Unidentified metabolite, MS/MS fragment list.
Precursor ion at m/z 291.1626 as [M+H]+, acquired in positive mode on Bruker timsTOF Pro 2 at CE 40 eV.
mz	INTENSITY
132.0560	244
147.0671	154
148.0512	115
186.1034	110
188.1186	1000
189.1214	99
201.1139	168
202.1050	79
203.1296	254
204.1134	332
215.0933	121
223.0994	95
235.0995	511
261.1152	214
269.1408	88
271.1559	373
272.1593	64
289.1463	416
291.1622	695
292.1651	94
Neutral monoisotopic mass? 290.1543
Losses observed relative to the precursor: FH (hydrogen fluoride) to 271.1559
Neutral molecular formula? C15H19FN4O
Double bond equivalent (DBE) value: 8
Substructures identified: aniline nitrogen, pyridine, piperidine
Proposed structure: CC(C)(F)c1nc(-c2ccc(N3CCCCC3)nc2)no1
